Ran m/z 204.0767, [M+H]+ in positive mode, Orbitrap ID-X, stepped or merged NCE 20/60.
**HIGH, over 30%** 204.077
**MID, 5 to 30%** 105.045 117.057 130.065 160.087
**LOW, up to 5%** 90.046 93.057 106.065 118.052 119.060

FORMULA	C10H9N3O2
PRECURSOR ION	C10H10N3O2+
FRAGMENTS	160.087 C9H10N3+
NEUTRAL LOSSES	CO2 (carbon dioxide) to 160.087
GROUPS	carboxylic acid; pyridine; pyrazole
SMILES	Cn1nc(-c2ccncc2)cc1C(=O)O
